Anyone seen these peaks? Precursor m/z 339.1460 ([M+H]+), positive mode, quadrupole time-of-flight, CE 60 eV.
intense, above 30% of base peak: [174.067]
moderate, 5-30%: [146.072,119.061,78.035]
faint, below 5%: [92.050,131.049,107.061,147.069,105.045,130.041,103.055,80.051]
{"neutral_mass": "338.1379", "precursor_ion": "C18H19N4O3+", "fragments": "174.067 C9H8N3O+; 146.072 C8H8N3+", "formula": "C18H18N4O3", "rdbe": "12", "groups": "carboxylic acid; amide; benzene ring; pyrazole; pyrimidine", "smiles": "Cc1cc(C)n2ncc(C(=O)NCC(C(=O)O)c3ccccc3)c2n1"}
